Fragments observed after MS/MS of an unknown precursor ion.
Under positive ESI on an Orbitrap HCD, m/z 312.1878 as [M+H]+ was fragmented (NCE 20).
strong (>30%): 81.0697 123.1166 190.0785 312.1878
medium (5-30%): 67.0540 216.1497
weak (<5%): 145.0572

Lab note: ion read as [M+H]+, so M = 312.1878 - 1.0073 = 311.1805 Da.
Of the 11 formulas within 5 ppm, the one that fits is C16H23F2N3O (-1.3 ppm, RDBE 6).
Fragment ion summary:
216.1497 C13H18N3+, loss of C3H6F2O
190.0785 C7H10F2N3O+, loss of C9H14
123.1166 C9H15+, loss of C7H9F2N3O
81.0697 C6H9+, loss of C10H15F2N3O
67.0540 C5H7+, loss of C11H17F2N3O
Structural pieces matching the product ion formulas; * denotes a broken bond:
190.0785 *NC(=O)Cn1nc(C(F)F)cc1C
123.1166 *C(C)C1CC2CCC1C2
81.0697 *CC1CCC(*)C1
67.0540 *C1CCC(*)C1
Candidate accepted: Cc1cc(C(F)F)nn1CC(=O)NC(C)C1CC2CCC1C2, C16H23F2N3O.
